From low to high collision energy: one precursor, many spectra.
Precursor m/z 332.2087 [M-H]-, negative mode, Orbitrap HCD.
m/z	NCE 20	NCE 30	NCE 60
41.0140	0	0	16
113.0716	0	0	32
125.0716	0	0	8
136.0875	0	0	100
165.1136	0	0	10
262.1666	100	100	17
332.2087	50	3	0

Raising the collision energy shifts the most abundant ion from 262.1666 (C13H20N5O-) to 136.0875 (C7H10N3-).
FRAGMENTS	262.1666 C13H20N5O-; 136.0875 C7H10N3-; 113.0716 C5H9N2O-
FORMULA	C17H27N5O2
SMILES	CCCC(=O)N1CCCC1C(=O)NCc1nnc2n1CCCCC2
